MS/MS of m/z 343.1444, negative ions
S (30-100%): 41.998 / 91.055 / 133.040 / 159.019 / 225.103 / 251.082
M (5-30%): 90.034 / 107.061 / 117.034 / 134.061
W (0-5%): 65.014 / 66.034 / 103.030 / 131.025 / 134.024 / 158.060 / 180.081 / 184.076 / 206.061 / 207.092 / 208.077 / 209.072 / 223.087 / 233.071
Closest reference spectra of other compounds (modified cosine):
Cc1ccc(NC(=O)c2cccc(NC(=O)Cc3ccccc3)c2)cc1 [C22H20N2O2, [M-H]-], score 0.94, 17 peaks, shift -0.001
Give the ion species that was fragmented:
[M-H]-
Deduce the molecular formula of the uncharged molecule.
C22H20N2O2
Diagnostic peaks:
41.998 = cyanate
Exam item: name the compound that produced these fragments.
2-methyl-N-{3-[(phenylacetyl)amino]phenyl}benzamide
Suggested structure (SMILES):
Cc1ccccc1C(=O)Nc1cccc(NC(=O)Cc2ccccc2)c1
Instrument:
Orbitrap ID-X
Which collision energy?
60% (normalized)
